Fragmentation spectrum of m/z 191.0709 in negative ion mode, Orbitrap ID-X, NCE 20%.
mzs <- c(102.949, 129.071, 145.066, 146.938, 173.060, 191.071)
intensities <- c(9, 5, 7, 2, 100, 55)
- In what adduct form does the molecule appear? [M-H]-
- State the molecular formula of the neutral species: C11H12O3
- Assigned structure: O=C(O)C1(O)CCc2ccccc2C1
